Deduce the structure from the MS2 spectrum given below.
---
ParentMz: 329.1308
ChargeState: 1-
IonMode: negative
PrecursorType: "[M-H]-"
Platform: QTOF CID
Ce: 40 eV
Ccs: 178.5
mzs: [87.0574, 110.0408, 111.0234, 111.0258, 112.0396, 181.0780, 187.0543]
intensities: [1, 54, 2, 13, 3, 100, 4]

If [M-H]- is correct, the neutral compound is 329.1308 + 1.0073 = 330.1381 Da.
formula_candidates=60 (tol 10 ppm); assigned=C18H19FN2O3; error=+0.3 ppm; rdbe=10
Fragments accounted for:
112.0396 C5H6NO2-, loss of C13H12FNO
111.0258 C6H4FO-, loss of C12H14N2O2
Matched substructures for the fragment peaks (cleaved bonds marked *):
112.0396 *C(=O)CN(C)C(C)=O
111.0258 *Oc1ccccc1F
Verdict: CC(=O)N(C)CC(=O)NCc1ccccc1Oc1ccccc1F (formula C18H19FN2O3).
